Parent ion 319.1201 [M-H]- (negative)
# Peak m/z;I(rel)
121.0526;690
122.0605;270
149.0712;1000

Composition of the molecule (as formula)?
C18H16N4O2
Structural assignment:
c1cc(=O)n(CC(=O)Nc2cccc3ncccc23)nc1C1CC1
Instrument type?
Orbitrap ID-X
CE:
30% (normalized)
